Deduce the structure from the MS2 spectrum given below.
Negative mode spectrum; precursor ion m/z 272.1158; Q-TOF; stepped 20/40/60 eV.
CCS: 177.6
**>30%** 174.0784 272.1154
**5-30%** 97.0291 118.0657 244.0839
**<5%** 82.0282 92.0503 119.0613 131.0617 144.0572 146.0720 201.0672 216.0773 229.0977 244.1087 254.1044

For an [M-H]- ion, the uncharged species has mass 272.1158 + 1.0073 = 273.1231 Da.
18 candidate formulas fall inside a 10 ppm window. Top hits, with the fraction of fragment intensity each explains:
C13H15N5O2 +1.8 ppm, 100%
C10H16FN5O3 -2.3 ppm, 48%
C11H20N3O3P -4.2 ppm, 34%
C12H20ClN3O2 -4.9 ppm, 28%
C8H16ClN9 +5.0 ppm, 35%
With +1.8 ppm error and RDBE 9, C13H15N5O2 fits the fragments better than the alternatives.
Assigned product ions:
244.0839 C11H10N5O2-, loss of ethylene (C2H4)
174.0784 C8H8N5-, loss of C5H6O2
118.0657 C8H8N-, loss of C5H6N4O2
97.0291 C5H5O2-, loss of C8H9N5
82.0282 C4H4NO-, loss of C9H10N4O
Fragment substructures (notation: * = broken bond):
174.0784 *Nc1ccc(Cc2nnn[nH]2)cc1
97.0291 *C(=O)C1(O)CCC1
Our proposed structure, O=C(Nc1ccc(Cc2nnn[nH]2)cc1)C1(O)CCC1, matches the formula C13H15N5O2.
